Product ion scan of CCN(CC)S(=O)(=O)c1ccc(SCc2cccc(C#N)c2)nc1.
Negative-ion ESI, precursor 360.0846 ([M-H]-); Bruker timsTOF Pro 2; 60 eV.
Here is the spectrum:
strong (>30%): 191.062
medium (5-30%): 196.021 197.031 [C12H7NS-] 223.032 [C13H7N2S-] 224.040 [C13H8N2S-] 224.045 224.050
CCS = 193.9
